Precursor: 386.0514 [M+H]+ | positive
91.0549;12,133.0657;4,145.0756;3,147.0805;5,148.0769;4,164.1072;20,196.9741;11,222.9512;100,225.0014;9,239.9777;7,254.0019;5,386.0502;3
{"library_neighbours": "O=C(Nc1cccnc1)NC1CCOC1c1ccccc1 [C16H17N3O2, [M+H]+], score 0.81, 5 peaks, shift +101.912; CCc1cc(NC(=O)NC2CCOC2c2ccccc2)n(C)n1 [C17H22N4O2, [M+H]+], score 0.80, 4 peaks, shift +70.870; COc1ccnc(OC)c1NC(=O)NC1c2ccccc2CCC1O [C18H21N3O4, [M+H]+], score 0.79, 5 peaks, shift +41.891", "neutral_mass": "385.0426", "formula": "C18H16BrN3O2", "fragments": "239.9777 C8H7BrN3O+; 222.9512 C8H4BrN2O+; 164.1072 C10H14NO+; 147.0805 C10H11O+; 91.0549 C7H7+", "smiles": "COc1ccc(C2(NC(=O)c3c[nH]c4ncc(Br)cc34)CC2)cc1", "name": "5-bromo-N-[1-(4-methoxyphenyl)cyclopropyl]-1H-pyrrolo[2,3-b]pyridine-3-carboxamide", "instrument": "Bruker timsTOF Pro 2", "collision_energy": "40 eV", "ccs": "253.3"}
